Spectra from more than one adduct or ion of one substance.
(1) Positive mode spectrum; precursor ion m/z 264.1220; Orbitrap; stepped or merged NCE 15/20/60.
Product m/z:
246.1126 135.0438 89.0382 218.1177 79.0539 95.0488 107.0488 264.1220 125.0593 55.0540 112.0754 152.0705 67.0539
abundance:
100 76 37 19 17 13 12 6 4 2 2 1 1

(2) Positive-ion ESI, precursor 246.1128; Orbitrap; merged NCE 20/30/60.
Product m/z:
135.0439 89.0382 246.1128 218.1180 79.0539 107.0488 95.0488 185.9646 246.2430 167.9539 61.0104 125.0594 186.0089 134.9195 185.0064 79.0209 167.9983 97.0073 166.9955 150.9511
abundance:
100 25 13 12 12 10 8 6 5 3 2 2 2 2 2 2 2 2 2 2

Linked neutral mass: 263.1147 from 264.1220 as [M+H]+, 263.1161 from 246.1128 as [M+H-H2O]+
Q: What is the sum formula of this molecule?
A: C14H17NO4
Q: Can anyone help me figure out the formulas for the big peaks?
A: from the [M+H-H2O]+ precursor, 218.1180 C13H16NO2+; 135.0439 C8H7O2+; 107.0488 C7H7O+; 89.0382 C7H5+; 79.0539 C6H7+
Q: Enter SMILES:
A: O=C(NCC1(C(=O)O)CCC1)c1ccc(CO)cc1
